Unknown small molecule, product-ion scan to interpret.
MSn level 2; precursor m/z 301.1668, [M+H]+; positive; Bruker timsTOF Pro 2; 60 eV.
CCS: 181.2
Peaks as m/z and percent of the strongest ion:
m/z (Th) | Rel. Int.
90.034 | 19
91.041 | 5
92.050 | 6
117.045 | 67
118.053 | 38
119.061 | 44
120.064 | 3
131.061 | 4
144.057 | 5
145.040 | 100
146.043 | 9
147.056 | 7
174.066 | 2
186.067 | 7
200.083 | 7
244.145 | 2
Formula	C16H20N4O2
Smiles	CCC1(CC)CNC(=O)C1NC(=O)c1c[nH]c2ncccc12
